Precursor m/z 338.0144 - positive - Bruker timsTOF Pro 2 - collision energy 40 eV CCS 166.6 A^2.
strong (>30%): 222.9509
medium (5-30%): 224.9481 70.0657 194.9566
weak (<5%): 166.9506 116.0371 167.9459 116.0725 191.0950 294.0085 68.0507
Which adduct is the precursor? [M+H]+. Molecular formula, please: C13H12BrN3O3. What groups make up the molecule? carboxylic acid, amide, benzene ring, pyrrolidine, pyrazole, aryl bromide. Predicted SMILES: C1CCN(C(=O)c2n[nH]c3ccc(Br)cc23)C1C(=O)O. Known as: (2R)-1-(5-bromo-1H-indazole-3-carbonyl)pyrrolidine-2-carboxylic acid.
